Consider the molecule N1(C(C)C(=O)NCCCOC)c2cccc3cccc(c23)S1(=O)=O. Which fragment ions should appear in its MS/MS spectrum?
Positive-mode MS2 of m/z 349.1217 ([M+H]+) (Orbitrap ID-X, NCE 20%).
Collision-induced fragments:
| Peak m/z | height | label |
| :-: | :-: | :-: |
| 113.0835 | 59 | C6H11NO+ |
| 232.0427 | 669 | C12H10NO2S+ |
| 317.0955 | 999 | C16H17N2O3S+ |
| 349.1217 | 69 | C17H21N2O4S+ |
